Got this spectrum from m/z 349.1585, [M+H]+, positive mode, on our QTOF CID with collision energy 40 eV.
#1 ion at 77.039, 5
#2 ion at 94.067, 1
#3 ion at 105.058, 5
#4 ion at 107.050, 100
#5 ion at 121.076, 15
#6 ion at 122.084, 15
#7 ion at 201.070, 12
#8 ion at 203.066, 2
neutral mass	348.1508
candidate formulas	C18H24N2O3S (+1.3 ppm), C18H22ClFN4 (-1.4 ppm), C15H22F2N2O5 (+4.4 ppm), C10H20F4N6O3 (-6.0 ppm); 68 CHNOPSFCl formulas within 10 ppm
formula	C18H24N2O3S
diagnostic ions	107.050 = hydroxybenzyl, 77.039 = phenyl
smiles	N(c1ccc(C)c(NS(C)(=O)=O)c1)C(C)CCc1ccc(O)cc1
